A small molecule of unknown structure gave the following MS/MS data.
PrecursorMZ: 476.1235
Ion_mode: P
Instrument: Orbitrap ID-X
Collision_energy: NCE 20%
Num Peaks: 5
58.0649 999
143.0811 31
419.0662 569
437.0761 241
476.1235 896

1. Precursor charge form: [M+H]+
2. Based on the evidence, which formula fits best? C18H23F2N5O4S2
3. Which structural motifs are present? alcohol, sulfonamide, thioether, benzene ring, pyrimidine, aryl fluoride
4. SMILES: CC(Nc1cc(NS(=O)(=O)N2CCC2)nc(SCc2cccc(F)c2F)n1)C(O)CO
